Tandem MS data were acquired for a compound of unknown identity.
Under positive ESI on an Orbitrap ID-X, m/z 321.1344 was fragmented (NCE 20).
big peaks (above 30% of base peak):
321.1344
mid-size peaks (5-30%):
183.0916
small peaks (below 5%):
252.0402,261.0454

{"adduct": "[M+H]+", "formula": "C18H16N4O2", "smiles": "NC(=O)c1cc(OC2CN(c3ccnc4ccccc34)C2)ccn1"}
